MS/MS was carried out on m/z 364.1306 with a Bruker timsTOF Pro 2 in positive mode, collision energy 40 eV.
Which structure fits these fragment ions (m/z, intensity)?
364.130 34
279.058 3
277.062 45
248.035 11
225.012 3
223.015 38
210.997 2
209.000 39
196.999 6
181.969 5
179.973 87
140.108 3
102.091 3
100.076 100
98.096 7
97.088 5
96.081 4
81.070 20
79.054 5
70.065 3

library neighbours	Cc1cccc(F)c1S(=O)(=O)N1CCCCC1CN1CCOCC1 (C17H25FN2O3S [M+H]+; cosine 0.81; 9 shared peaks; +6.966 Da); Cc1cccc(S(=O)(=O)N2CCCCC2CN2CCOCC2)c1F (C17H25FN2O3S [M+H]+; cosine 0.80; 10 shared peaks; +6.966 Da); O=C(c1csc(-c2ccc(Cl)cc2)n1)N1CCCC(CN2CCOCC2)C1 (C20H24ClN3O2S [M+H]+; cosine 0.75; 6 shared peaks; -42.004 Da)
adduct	[M+H]+
formula	C15H20F3N3O2S
fragments	277.062 C11H12F3N2OS+; 179.973 C5HF3NOS+; 100.076 C5H10NO+
smiles	O=C(c1csc(C(F)(F)F)n1)N1CCCC(CN2CCOCC2)C1
name	4-{[(3R)-1-[2-(trifluoromethyl)-1,3-thiazole-4-carbonyl]piperidin-3-yl]methyl}morpholine
